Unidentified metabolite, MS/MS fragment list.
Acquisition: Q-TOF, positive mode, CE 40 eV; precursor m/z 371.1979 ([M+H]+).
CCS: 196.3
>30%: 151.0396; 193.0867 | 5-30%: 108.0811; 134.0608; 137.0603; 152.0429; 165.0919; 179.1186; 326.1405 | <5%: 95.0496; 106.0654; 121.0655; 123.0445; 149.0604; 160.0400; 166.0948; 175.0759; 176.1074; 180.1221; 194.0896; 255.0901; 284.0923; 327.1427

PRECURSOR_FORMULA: C21H27N2O4+
Fragment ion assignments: 193.0867 C11H13O3+, 151.0396 C8H7O3+, 134.0608 C8H8NO+
Which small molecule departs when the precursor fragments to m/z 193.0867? C10H14N2O
So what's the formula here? C21H26N2O4
From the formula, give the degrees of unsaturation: 10
Annotated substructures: amide, methoxy, benzene ring
Identify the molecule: N-[5-(ethylcarbamoyl)-2-methylphenyl]-4-methoxy-2-propoxybenzamide
Top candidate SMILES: CCCOc1cc(OC)ccc1C(=O)Nc1cc(C(=O)NCC)ccc1C
